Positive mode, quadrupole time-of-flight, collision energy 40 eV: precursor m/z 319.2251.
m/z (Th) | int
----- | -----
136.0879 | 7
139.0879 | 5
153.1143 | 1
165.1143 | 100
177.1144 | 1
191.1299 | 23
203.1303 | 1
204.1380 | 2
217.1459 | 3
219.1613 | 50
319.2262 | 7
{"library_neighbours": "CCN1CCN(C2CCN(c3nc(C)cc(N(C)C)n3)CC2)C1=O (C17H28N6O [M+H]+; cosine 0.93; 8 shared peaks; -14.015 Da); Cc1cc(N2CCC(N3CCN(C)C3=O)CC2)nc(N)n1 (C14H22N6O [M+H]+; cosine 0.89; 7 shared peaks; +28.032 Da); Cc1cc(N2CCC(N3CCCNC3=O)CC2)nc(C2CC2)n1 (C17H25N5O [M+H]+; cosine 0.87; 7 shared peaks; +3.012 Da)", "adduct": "[M+H]+", "neutral_mass": "318.2168", "candidate_formulas": "C16H26N6O (+3.2 ppm), C21H28F2 (+6.0 ppm), C15H30N2O5 (+7.4 ppm), C13H30N6OS (-7.4 ppm); 14 CHNOPSFCl formulas within 10 ppm", "formula": "C16H26N6O", "fragments": "219.1613 C12H19N4+; 217.1459 C12H17N4+; 191.1299 C10H15N4+; 165.1143 C8H13N4+; 139.0879 C7H11N2O+; 136.0879 C7H10N3+", "smiles": "Cc1cc(N(C)C)nc(N2CCC(N3CCN(C)C3=O)CC2)n1"}
